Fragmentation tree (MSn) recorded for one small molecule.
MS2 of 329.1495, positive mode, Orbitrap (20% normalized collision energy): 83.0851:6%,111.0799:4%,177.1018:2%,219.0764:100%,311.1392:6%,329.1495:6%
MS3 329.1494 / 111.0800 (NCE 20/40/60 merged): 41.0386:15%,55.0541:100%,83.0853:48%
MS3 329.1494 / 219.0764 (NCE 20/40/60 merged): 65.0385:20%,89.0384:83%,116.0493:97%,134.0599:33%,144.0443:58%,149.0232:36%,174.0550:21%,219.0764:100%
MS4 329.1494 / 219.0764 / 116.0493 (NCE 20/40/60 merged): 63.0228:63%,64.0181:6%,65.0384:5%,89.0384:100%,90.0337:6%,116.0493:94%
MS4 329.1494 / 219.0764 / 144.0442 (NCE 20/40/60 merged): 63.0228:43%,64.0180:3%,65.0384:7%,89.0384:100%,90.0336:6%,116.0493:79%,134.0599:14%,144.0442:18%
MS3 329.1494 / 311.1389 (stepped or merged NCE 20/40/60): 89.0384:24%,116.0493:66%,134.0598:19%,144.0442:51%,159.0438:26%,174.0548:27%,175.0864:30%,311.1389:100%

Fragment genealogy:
C18H21N2O4+, minus C11H10N2O3 gives C7H11O+
C18H21N2O4+, minus C7H10O gives C11H11N2O3+, minus C3H5NO3 gives C8H6N+
C18H21N2O4+, minus C7H10O gives C11H11N2O3+, minus C2H5NO2 gives C9H6NO+
C18H21N2O4+, minus H2O gives C18H19N2O3+
Q: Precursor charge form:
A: [M+H]+
Q: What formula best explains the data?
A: C18H20N2O4
Q: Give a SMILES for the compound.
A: O=C(CC1CCCC1)NCc1cc(-c2ccc3c(c2)OCO3)on1
